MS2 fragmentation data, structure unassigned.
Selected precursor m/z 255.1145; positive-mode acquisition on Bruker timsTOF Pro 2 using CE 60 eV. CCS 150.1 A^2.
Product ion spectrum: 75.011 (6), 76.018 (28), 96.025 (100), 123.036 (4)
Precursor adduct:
[M+H]+
Neutral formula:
C12H15FN2O3
Please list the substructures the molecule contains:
amide, methoxy, pyridine, morpholine, aryl fluoride
Which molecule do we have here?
4-(5-fluoropyridine-2-carbonyl)-2-(methoxymethyl)morpholine
In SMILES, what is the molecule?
c1(F)ccc(C(=O)N2CCOC(COC)C2)nc1
